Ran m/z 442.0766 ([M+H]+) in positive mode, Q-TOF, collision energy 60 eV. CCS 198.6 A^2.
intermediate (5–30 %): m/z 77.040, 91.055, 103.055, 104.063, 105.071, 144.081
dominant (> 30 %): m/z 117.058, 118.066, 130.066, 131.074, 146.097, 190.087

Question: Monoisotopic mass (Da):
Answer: 441.0688
Question: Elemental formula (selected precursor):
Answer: C21H21BrN3O3+
Question: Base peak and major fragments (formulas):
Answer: 190.087 C11H12NO2+; 146.097 C10H12N+; 131.074 C9H9N+; 130.066 C9H8N+; 118.066 C8H8N+; 117.058 C8H7N+; 103.055 C8H7+; 91.055 C7H7+
Question: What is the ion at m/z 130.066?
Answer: C9H8N+
Question: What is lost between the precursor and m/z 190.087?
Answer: C10H9BrN2O
Question: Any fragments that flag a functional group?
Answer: 91.055 = benzyl/tropylium; 77.040 = phenyl
Question: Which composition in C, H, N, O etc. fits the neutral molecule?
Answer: C21H20BrN3O3
Question: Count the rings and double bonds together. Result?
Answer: 13
Question: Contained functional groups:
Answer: amide, carbamate, benzene ring, indole, aryl bromide
Question: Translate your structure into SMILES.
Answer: O=C1OCCN1c1cccc(C(C)NC(=O)c2cc3c(C)c(Br)ccc3[nH]2)c1
